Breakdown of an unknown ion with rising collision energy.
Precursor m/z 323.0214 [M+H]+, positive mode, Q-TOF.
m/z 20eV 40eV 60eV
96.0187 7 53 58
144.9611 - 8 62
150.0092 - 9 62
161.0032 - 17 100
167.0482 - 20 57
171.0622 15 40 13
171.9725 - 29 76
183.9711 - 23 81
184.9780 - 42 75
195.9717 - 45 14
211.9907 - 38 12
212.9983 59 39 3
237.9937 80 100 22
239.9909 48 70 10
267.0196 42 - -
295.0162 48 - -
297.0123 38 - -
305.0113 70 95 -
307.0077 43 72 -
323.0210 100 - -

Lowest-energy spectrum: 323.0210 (C12H9Cl2N6O+) on top. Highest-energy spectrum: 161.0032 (C9H4ClN+) on top.
Q: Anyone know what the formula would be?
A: C12H8Cl2N6O
Q: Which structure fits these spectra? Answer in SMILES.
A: c1c(Cl)cc(Cl)cc1-c1cc(NC(=O)c2c[nH]nn2)n[nH]1
